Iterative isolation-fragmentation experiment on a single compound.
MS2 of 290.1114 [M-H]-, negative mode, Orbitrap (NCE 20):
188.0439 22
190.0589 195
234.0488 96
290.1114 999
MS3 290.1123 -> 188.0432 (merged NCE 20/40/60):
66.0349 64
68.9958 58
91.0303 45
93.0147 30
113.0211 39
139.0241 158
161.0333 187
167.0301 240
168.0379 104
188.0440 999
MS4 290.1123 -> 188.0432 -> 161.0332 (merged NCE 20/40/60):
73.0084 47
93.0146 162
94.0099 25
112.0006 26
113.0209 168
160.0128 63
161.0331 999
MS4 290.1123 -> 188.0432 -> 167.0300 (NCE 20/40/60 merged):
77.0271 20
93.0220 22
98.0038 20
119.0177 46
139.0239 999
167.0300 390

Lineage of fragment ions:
C12H15F3N3O2- -(C5H10O2)-> C7H5F3N3- -(CHN)-> C6H4F3N2-
C12H15F3N3O2- -(C5H10O2)-> C7H5F3N3- -(FH2)-> C7H3F2N3-
Neutral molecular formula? C12H16F3N3O2. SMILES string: CC(C)(C)OC(=O)N1CCc2c(C(F)(F)F)n[nH]c2C1.
